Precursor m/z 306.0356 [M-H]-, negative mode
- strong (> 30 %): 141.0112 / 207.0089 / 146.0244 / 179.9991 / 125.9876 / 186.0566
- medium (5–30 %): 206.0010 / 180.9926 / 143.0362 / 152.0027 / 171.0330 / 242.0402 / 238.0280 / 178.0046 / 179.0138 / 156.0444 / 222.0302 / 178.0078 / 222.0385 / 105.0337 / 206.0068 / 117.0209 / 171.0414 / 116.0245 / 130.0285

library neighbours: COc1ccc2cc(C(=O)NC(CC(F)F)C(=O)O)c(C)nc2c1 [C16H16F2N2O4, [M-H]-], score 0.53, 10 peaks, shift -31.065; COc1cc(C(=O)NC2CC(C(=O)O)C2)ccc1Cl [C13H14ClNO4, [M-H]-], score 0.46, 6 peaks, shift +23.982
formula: C12H12ClF2NO4
fragments: 238.0280 C11H9ClNO3-, 222.0385 C11H6F2NO2-, 206.0010 C10H5ClNO2-, 178.0046 C9H5ClNO-, 152.0027 C8H5ClO-, 146.0244 C8H4NO2-, 141.0112 C7H6ClO-, 125.9876 C6H3ClO-
smiles: COc1cc(C(=O)NC(CC(F)F)C(=O)O)ccc1Cl
instrument: Bruker timsTOF Pro 2
collision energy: 40 eV
ccs: 167.5
